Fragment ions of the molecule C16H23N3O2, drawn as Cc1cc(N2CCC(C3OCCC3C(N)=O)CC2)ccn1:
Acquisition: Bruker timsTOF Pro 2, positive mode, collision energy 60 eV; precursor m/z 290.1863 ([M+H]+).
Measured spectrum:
        MZ norm. int.
---------------------
    93.058         39
   107.073         15
   121.076        100
   133.076         15
   147.092         27
   161.108         11
   175.124         27
   205.134         10
